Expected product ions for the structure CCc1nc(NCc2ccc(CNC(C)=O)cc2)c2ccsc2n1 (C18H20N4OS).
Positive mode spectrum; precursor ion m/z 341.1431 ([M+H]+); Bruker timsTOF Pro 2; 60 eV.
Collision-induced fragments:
77.0393:46[C6H5+] 79.0547:3[C6H7+] 80.0502:4 91.0549:66[C7H7+] 93.0704:96[C7H9+] 103.0550:16[C8H7+] 105.0577:3[C7H7N+] 108.9985:4 118.0659:5[C8H8N+] 119.0733:19[C8H9N+] 120.0813:100[C8H10N+] 125.0172:5 135.0016:16[C6H3N2S+] 163.0329:23[C8H7N2S+] 165.0384:6 180.0595:18[C8H10N3S+]
